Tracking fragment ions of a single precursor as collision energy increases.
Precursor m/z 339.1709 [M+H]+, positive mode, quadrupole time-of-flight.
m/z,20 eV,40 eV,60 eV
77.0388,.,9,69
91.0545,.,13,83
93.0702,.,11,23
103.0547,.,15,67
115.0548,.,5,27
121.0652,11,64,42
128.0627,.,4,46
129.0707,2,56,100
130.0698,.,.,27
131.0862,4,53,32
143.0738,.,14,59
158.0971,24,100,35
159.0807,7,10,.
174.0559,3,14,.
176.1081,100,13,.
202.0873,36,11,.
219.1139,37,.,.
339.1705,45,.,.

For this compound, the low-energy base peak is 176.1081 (C11H14NO+) and the high-energy base peak is 129.0707 (C10H9+).
1. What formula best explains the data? C20H22N2O3
2. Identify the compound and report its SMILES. CC(NC(=O)N1CCC2(C1)OCc1ccccc12)c1cccc(O)c1
